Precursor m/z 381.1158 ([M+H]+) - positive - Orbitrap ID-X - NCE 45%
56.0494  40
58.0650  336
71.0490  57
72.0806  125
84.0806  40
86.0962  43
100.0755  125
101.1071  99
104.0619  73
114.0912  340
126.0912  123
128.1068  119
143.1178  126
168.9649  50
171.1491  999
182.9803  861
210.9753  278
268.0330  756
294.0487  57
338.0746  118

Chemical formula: C18H25BrN2O2. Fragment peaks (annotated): 268.0330 C12H15BrNO+; 210.9753 C9H8BrO+; 182.9803 C8H8Br+; 171.1491 C9H19N2O+; 143.1178 C7H15N2O+; 114.0912 C6H12NO+; 100.0755 C5H10NO+; 58.0650 C3H8N+. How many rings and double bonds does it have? 7. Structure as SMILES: O=C(CCc1ccccc1Br)N1CCCN(C2CCOC2)CC1.
